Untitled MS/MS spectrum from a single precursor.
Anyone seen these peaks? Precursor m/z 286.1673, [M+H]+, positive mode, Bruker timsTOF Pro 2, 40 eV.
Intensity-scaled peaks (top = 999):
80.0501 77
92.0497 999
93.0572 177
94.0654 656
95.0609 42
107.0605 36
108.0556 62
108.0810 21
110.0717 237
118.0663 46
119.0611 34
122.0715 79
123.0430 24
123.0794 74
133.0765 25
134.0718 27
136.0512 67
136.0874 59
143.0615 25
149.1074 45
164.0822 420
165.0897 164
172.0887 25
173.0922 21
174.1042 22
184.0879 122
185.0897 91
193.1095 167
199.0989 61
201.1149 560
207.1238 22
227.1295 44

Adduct [M+H]+ -> M = 286.1673 - 1.0073 = 285.1600 Da
For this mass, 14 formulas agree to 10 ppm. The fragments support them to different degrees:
C12H20FN5O2 -0.3 ppm, 96%
C13H24N3O2P -2.1 ppm, 94%
C14H24ClN3O -2.7 ppm, 80%
C15H19N5O +3.7 ppm, 98%
Tied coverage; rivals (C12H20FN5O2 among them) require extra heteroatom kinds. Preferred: C15H19N5O, +3.7 ppm, RDBE 9.
Fragment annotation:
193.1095 C9H13N4O+, loss of C6H7N
184.0879 C11H10N3+, loss of C4H10N2O
165.0897 C8H11N3O+, loss of C7H9N2
164.0822 C8H10N3O+, loss of C7H10N2
122.0715 C6H8N3+, loss of C9H12N2O
110.0717 C5H8N3+, loss of C10H12N2O
94.0654 C6H8N+, loss of C9H12N4O
93.0572 C6H7N+, loss of C9H13N4O
92.0497 C6H6N+, loss of C9H14N4O
Likely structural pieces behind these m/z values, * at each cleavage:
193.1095 *N(C)C1CCN(c2cnn(C)c2)C1=O
165.0897 *C1CCN(c2cnn(C)c2)C1=O
164.0822 *C1CCN(c2cnn(C)c2)C1=O
122.0715 *CCN(*)c1cnn(C)c1
The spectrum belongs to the C15H19N5O compound CN(Cc1cccnc1)C1CCN(c2cnn(C)c2)C1=O.
